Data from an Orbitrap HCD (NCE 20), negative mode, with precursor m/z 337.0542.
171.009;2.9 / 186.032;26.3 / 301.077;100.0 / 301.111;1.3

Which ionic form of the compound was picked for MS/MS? [M+Cl]-. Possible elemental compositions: C8H20Cl2N6S (+0.3 ppm), C10H17ClF2N2O4 (+1.0 ppm), C9H17F2N2O5P (+1.6 ppm), C13H19ClN2O2S (-2.6 ppm), C10H19FO7S (+4.1 ppm); 28 CHNOPSFCl formulas within 5 ppm. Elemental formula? C13H19ClN2O2S. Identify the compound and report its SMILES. COc1cc(NC(=S)NCC(C)C)c(OC)cc1Cl.
